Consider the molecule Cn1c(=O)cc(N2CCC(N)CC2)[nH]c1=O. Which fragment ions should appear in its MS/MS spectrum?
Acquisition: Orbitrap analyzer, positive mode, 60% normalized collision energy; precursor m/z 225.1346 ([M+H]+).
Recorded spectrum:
44.0493 94
54.0336 86
55.0540 644
56.0492 301
58.0285 81
67.0539 114
68.0128 473
80.0492 62
81.0444 105
82.0649 148
84.0805 999
87.0550 140
97.0394 160
107.0602 77
108.0806 96
109.0758 113
110.0599 77
151.0865 83
154.0610 635
